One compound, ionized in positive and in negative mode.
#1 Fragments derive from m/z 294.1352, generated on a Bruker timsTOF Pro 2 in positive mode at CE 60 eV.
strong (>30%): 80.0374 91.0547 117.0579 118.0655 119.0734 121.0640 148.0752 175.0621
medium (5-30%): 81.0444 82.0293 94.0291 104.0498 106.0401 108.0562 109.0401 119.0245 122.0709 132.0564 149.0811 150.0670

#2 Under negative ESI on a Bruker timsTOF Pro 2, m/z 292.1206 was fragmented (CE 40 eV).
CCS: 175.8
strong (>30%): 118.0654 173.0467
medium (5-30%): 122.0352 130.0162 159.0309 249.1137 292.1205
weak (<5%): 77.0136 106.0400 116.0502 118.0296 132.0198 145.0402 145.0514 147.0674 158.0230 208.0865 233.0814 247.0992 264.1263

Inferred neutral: 293.1279 from 294.1352 as [M+H]+; 293.1279 from 292.1206 as [M-H]-
{"formula": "C16H15N5O", "fragments": "from the [M-H]- precursor, 173.0467 C8H5N4O-; 159.0309 C7H3N4O-; 118.0654 C8H8N-", "smiles": "Cc1nc2ccc(NC(=O)c3ccnc(C4CC4)c3)cn2n1", "name": "2-cyclopropyl-N-{2-methyl-[1,2,4]triazolo[1,5-a]pyridin-6-yl}pyridine-4-carboxamide"}
